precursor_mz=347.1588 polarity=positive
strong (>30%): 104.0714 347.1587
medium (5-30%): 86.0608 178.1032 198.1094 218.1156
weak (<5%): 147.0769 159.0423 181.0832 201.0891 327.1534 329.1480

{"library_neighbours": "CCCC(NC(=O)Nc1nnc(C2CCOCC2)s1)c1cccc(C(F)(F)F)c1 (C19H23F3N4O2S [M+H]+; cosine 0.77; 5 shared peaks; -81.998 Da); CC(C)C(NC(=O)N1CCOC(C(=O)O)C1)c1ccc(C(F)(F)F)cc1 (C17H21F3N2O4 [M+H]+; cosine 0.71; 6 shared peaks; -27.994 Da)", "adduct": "[M+H]+", "candidate_formulas": "C18H25ClF2O2 (+1.2 ppm), C16H21F3N2O3 (+3.2 ppm), C13H28ClFN2O3S (+6.4 ppm), C16H27FN2OS2 (-9.7 ppm); 66 CHNOPSFCl formulas within 10 ppm", "formula": "C16H21F3N2O3", "fragments": "218.1156 C11H15F3N+, 198.1094 C11H14F2N+, 147.0769 C5H11N2O3+, 104.0714 C4H10NO2+, 86.0608 C4H8NO+", "smiles": "CC(NC(=O)NC1COCC1O)C(C)c1ccccc1C(F)(F)F", "name": "3-(4-hydroxyoxolan-3-yl)-1-{3-[2-(trifluoromethyl)phenyl]butan-2-yl}urea", "instrument": "Bruker timsTOF Pro 2", "collision_energy": "20 eV", "ccs": "172.6"}
